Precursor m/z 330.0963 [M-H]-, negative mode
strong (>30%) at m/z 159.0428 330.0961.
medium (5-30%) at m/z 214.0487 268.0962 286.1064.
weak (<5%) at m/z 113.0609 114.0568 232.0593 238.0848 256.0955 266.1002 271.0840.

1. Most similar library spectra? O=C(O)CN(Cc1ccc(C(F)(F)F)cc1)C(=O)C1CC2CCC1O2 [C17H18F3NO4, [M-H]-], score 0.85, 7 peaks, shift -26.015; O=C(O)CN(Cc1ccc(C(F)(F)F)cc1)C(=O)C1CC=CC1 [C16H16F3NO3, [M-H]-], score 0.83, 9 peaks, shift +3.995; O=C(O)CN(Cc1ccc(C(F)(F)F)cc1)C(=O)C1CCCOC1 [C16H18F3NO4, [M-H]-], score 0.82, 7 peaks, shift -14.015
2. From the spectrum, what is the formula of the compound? C15H16F3NO4
3. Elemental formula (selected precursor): C15H15F3NO4-
4. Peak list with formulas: 286.1064 C14H15F3NO2-, 268.0962 C14H13F3NO-, 238.0848 C13H11F3N-, 214.0487 C10H7F3NO-, 159.0428 C8H6F3-
5. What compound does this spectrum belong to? 2-[1-(oxolan-2-yl)-N-{[4-(trifluoromethyl)phenyl]methyl}formamido]acetic acid
6. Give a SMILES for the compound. c1(CN(CC(=O)O)C(=O)C2CCCO2)ccc(C(F)(F)F)cc1
7. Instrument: Bruker timsTOF Pro 2
8. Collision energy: 20 eV
9. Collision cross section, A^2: 176.8
